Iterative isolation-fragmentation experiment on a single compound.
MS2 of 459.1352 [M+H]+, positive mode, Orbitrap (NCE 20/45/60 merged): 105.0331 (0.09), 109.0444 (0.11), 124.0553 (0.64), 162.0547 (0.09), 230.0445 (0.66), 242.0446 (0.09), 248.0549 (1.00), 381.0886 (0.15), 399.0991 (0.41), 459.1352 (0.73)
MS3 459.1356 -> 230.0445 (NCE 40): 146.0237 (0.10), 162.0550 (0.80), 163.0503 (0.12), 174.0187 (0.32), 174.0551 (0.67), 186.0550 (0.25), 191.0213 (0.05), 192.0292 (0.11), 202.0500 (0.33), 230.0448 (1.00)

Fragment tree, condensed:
C26H20FN2O5+ -(C14H12FNO)-> C12H8NO4+
Question: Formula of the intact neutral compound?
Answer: C26H19FN2O5
Question: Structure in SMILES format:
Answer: O=C(Cn1cc(C(=O)c2ccccc2)c(=O)c2cc3c(cc21)OCCO3)Nc1ccc(F)cc1
